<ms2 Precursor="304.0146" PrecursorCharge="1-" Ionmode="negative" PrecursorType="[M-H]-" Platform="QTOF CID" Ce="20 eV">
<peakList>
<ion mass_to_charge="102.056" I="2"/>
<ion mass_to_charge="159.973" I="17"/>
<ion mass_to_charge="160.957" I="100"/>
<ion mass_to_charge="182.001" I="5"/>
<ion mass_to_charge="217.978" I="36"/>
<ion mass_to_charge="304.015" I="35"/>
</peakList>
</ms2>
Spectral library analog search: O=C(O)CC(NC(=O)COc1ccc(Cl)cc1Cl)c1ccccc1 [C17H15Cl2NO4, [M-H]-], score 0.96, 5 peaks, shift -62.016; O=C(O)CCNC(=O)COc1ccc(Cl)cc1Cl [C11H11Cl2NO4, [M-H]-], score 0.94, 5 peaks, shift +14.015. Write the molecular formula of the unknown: C12H13Cl2NO4. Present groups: carboxylic acid; amide; benzene ring; aryl chloride. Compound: 3-[2-(2,4-dichlorophenoxy)acetamido]butanoic acid. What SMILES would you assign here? CC(CC(=O)O)NC(=O)COc1ccc(Cl)cc1Cl.
